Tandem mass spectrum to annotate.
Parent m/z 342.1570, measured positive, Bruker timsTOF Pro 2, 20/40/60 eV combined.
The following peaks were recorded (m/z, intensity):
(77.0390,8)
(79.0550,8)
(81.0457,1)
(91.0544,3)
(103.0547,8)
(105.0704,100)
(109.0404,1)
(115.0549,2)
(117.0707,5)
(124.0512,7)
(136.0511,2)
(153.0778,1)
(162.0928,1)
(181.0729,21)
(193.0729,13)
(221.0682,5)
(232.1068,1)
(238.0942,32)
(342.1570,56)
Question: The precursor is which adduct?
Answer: [M+H]+
Question: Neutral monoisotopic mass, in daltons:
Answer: 341.1488
Question: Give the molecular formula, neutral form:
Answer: C17H19N5O3
Question: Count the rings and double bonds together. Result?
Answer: 11
Question: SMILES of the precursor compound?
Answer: CC(NC(=O)Cn1cnc2c1c(=O)n(C)c(=O)n2C)c1ccccc1
Question: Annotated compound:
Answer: 2-(1,3-dimethyl-2,6-dioxo-2,3,6,7-tetrahydro-1H-purin-7-yl)-N-(1-phenylethyl)acetamide
